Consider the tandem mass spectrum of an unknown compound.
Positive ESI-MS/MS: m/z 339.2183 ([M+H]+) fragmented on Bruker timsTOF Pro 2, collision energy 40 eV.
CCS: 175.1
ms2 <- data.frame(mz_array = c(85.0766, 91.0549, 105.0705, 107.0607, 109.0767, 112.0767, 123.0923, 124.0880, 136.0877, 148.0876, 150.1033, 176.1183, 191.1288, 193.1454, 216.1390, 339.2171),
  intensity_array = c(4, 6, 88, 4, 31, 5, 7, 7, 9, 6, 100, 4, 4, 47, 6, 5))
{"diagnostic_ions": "91.0549 = benzyl/tropylium", "formula": "C20H26N4O", "rdbe": "10", "groups": "amide, aniline nitrogen, benzene ring, piperazine", "smiles": "Cc1cnc(C)c(N2CCN(C(=O)CC(C)c3ccccc3)CC2)n1"}
